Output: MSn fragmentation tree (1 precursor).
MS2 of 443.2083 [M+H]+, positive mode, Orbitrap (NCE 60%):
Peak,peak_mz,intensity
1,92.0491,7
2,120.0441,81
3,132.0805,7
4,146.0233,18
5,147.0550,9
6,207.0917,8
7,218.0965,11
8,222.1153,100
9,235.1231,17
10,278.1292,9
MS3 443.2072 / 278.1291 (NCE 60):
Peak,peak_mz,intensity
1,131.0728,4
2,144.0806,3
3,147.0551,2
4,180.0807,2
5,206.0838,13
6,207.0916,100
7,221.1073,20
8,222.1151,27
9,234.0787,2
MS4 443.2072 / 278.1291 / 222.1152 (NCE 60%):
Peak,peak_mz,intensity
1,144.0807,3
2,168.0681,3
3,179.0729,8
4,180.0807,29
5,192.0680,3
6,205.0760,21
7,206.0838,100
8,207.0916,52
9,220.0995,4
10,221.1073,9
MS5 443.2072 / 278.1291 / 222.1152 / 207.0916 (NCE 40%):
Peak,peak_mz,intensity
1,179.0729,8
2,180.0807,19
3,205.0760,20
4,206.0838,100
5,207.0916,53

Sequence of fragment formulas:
C26H27N4O3+, minus C9H11NO2 gives C17H16N3O+, minus C2H2NO gives C15H14N2+, minus CH3 gives C14H11N2+
Formula	C26H26N4O3
Name	ETHYL 2-({[2-(1-METHYL-1H-INDOL-3-YL)-2-(PYRIDIN-3-YL)ETHYL]CARBAMOYL}AMINO)BENZOATE
Smiles	CCOC(=O)c1ccccc1NC(=O)NCC(c1cccnc1)c1cn(C)c2ccccc12
